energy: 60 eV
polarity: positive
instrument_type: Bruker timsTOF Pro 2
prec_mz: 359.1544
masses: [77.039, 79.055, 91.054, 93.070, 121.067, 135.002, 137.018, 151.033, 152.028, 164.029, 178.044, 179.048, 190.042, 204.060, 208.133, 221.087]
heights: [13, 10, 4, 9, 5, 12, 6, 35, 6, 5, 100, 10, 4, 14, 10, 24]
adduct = [M+H]+
formula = C18H22N4O2S
smiles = c1cc2c(N3CCN(C(=O)CC4CC5CCC4O5)CC3)ncnc2s1
